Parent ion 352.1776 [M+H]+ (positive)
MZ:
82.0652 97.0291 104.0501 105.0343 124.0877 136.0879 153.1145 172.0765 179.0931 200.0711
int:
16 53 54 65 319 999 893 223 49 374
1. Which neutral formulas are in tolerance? C19H21N5O2 (+2.3 ppm), C11H22F5N5O2 (+2.7 ppm), C14H22ClN9 (+4.7 ppm), C11H26ClN9S (-4.9 ppm), C16H22F5N3 (-8.7 ppm); 40 CHNOPSFCl formulas within 10 ppm
2. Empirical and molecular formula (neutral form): C19H21N5O2
3. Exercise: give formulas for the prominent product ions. 200.0711 C12H10NO2+, 179.0931 C8H11N4O+, 172.0765 C11H10NO+, 153.1145 C7H13N4+, 136.0879 C7H10N3+, 124.0877 C6H10N3+
4. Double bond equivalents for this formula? 12
5. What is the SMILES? Cc1oc(-c2ccccc2)nc1CC(=O)NCc1nnc2n1CCCC2
6. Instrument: Bruker timsTOF Pro 2
7. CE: 40 eV
8. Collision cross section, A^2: 185.3
